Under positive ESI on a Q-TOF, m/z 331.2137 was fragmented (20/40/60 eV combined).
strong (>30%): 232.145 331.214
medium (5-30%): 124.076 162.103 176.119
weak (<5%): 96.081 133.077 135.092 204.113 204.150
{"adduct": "[M+H]+", "neutral_mass": "330.2056", "precursor_ion": "C18H27N4O2+", "formula": "C18H26N4O2", "groups": "amide, alcohol, aniline nitrogen, piperidine, pyrrolidine, pyrimidine", "smiles": "n1c(N2CCCC(O)(C(=O)N3CCCC3)C2)cc(C)nc1C1CC1", "name": "1-(2-cyclopropyl-6-methylpyrimidin-4-yl)-3-(pyrrolidine-1-carbonyl)piperidin-3-ol"}
